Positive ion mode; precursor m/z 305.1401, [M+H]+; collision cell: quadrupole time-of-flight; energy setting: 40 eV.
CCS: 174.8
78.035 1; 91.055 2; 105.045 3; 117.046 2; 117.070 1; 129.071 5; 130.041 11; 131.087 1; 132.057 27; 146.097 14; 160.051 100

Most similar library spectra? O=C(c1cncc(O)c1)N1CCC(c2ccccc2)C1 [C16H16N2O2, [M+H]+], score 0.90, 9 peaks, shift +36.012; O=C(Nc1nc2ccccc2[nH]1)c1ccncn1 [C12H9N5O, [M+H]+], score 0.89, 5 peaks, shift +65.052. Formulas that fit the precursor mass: C18H16N4O (+1.4 ppm), C8H17FN10S (-4.7 ppm), C11H13FN10 (+6.4 ppm), C12H21ClN4O3 (+8.6 ppm); 34 CHNOPSFCl formulas within 10 ppm. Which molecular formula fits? C18H16N4O. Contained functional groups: amide; benzene ring; pyridine; pyrrolidine. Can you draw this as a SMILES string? c1ccccc1C1CCN(C(=O)c2cnc3nccnc3c2)C1.
